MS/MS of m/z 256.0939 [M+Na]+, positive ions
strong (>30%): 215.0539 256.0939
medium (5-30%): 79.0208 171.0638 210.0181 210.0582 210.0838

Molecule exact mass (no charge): 233.1052. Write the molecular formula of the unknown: C13H15NO3. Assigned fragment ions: 215.0539 C10H10NNaO3+, 171.0638 C9H10NNaO+. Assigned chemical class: Carboxylic acids and derivatives. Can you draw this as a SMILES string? CC(C)C(C(=O)O)N1Cc2ccccc2C1=O. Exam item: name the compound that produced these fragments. (2R)-3-methyl-2-(1-oxo-2,3-dihydro-1H-isoindol-2-yl)butanoic acid. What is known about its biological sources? Hericium erinaceus. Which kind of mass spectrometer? Orbitrap ID-X. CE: NCE 20/30/60 merged.
